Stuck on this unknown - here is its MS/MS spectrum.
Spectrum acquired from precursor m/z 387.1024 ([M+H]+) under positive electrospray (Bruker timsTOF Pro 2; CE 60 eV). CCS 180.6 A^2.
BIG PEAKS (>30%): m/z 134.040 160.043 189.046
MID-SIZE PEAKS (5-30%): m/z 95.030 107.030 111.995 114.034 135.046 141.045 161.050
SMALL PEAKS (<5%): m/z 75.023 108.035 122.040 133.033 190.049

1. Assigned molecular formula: C19H16ClFN4O2
2. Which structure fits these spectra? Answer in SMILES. CC(C)N(C(=O)c1nn(-c2ccc(F)cc2)ccc1=O)c1ccc(Cl)cn1
